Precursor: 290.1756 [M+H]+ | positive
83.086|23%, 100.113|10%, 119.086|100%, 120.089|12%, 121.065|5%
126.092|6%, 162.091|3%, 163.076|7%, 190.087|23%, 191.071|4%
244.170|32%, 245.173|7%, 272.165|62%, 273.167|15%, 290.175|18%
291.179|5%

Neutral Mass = 289.1678
Formula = C17H23NO3
Smiles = c1ccccc1C(C)(CC(=O)NC1CCCCC1)C(=O)O
Instrument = Bruker timsTOF Pro 2
Collision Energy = 20 eV
Ccs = 167.1
